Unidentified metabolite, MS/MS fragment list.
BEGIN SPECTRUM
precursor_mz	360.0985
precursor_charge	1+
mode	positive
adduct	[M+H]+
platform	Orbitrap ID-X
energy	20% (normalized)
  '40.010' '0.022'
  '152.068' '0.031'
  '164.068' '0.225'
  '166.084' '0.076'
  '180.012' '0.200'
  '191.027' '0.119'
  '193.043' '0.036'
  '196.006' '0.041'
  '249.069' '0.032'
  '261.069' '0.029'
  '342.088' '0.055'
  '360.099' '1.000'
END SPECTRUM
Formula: C15H16F3N3O2S
Groups: amide, tertiary amine, pyrrolidine, furan, thiazole, trifluoromethyl
Smiles: C(F)(F)(F)CN1CCC(CNC(=O)c2csc(-c3ccoc3)n2)C1
